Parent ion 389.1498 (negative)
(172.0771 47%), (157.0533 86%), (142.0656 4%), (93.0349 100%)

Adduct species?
[M-H]-
Formulas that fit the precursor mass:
C13H28F2N4O3S2 (0.0 ppm), C14H28ClFN2O7 (+0.4 ppm), C23H22N2O4 (-2.3 ppm), C19H18N8O2 (+4.6 ppm); 121 CHNOPSFCl formulas within 10 ppm
Empirical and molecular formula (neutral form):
C23H22N2O4
m/z 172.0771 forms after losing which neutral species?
C12H11NO3
Best-matching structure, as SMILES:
CC(NC(=O)c1occc1COc1ccccc1)c1ccc2c(c1)CC(=O)N2C
Instrument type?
Bruker timsTOF Pro 2
CE:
60 eV
Collision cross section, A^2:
204.3
